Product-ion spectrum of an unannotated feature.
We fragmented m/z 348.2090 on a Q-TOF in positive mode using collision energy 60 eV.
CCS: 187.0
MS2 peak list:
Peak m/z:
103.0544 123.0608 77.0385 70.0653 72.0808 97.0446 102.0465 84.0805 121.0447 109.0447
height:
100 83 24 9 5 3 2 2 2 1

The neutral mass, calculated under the [M+H]+ assumption, is 348.2090 - 1.0073 = 347.2017 Da.
Mass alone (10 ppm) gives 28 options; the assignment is C19H26FN3O2, error +2.4 ppm, RDBE 8.
Top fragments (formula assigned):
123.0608 C8H8F+, loss of C11H19N3O2
103.0544 C8H7+, loss of C11H20FN3O2
77.0385 C6H5+, loss of C13H22FN3O2; phenyl
72.0808 C4H10N+, loss of C15H17FN2O2
70.0653 C4H8N+, loss of C15H19FN2O2; pyrrolinium (proline/pyrrolidine immonium)
Interpreted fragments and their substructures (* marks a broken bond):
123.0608 *CCc1ccc(F)cc1
103.0544 *CCc1ccc(*)cc1
77.0385 *c1ccc(*)cc1
72.0808 *N1CCCC1
In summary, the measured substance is O=C(CN(CCc1ccc(F)cc1)C1CC1)NCC(=O)N1CCCC1, of composition C19H26FN3O2.
